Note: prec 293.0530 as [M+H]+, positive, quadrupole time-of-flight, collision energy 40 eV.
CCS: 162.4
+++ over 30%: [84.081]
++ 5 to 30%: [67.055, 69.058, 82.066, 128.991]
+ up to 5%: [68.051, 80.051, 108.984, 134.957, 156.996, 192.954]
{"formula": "C11H14ClFN2O2S", "fragments": "128.991 C6H3ClF+; 84.081 C5H10N+; 82.066 C5H8N+; 69.058 C4H7N+; 68.051 C4H6N+; 67.055 C5H7+", "smiles": "NCC(NS(=O)(=O)c1cc(F)ccc1Cl)C1CC1", "name": "N-(2-amino-1-cyclopropylethyl)-2-chloro-5-fluorobenzene-1-sulfonamide"}
